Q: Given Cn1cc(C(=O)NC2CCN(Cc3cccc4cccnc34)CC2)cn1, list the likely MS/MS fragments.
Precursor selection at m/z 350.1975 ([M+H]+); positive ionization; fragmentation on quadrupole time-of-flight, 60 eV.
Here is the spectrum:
strong (>30%): 142.0658
medium (5-30%): 115.0547 116.0510 141.0579
weak (<5%): 109.0401 167.0736
